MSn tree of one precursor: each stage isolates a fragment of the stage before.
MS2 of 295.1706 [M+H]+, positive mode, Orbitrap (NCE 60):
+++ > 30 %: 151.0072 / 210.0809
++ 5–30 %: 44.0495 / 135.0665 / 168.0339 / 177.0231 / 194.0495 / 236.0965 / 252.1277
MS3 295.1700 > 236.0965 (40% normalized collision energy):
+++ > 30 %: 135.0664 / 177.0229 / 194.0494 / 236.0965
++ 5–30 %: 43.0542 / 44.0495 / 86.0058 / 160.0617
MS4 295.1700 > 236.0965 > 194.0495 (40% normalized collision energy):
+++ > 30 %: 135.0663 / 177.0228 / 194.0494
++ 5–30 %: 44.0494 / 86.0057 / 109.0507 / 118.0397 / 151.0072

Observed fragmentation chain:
C13H23N6S+ -(C3H9N)-> C10H14N5S+ -(C3H6)-> C7H8N5S+
Predicted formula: C13H22N6S. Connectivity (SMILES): CCCNc1nc(SCCC)nc2c1cnn2CCN.
